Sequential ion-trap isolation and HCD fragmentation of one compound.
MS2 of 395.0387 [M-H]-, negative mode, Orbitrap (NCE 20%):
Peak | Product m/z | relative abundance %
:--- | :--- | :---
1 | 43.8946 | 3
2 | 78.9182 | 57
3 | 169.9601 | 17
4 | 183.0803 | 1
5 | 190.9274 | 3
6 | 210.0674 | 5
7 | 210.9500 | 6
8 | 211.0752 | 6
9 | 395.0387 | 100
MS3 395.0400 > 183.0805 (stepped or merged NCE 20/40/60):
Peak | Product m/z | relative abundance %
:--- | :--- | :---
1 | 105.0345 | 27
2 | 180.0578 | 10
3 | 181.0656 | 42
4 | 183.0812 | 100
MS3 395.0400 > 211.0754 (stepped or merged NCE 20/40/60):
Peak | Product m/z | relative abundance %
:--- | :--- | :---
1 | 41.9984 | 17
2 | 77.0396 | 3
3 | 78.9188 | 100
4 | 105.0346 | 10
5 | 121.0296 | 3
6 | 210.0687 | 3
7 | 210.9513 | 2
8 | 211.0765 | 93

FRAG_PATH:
C20H16BrN2O2- -(C7H5BrN2O)-> C13H11O-
C20H16BrN2O2- -(C6H5BrN2)-> C14H11O2-
1. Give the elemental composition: C20H17BrN2O2
2. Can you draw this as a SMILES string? O=C(NNc1ccccc1Br)C(O)(c1ccccc1)c1ccccc1
3. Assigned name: N'-(2-bromophenyl)-2-hydroxy-2,2-diphenylacetohydrazide
